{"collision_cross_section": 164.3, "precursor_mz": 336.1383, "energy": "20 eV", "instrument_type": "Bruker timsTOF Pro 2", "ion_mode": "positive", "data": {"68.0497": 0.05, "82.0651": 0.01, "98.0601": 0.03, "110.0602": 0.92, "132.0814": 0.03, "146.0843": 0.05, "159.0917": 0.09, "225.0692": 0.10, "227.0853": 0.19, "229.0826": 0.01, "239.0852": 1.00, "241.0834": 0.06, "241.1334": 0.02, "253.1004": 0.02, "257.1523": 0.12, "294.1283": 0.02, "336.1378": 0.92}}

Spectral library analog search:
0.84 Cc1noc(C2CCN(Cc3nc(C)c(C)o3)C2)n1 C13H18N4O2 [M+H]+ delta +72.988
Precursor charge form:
[M+H]+
Formula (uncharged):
C16H21N3O3S
Main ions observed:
257.1523 C15H19N3O+, 239.0852 C11H15N2O2S+, 227.0853 C10H15N2O2S+, 225.0692 C10H13N2O2S+, 110.0602 C6H8NO+
Tentative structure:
Cc1noc(C)c1CNc1cccc2c1CCN(S(C)(=O)=O)C2
